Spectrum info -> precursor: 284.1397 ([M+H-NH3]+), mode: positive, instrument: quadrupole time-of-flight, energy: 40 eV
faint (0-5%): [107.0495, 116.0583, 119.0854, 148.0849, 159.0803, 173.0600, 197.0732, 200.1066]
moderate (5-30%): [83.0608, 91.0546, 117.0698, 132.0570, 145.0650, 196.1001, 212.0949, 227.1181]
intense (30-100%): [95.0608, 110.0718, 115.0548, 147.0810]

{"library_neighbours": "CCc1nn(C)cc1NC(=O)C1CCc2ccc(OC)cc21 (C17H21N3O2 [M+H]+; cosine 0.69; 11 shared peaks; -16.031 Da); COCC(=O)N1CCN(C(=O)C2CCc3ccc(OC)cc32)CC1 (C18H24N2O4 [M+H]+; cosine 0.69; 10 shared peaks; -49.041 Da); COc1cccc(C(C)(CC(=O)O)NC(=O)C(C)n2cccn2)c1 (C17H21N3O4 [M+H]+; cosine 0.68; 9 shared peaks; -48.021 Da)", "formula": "C16H20N4O2", "precursor_ion": "C16H18N3O2+", "fragments": "147.0810 C10H11O+; 145.0650 C10H9O+; 115.0548 C9H7+; 110.0718 C5H8N3+; 95.0608 C5H7N2+", "smiles": "COc1cccc2c1CCC2(N)C(=O)NCc1cnn(C)c1"}
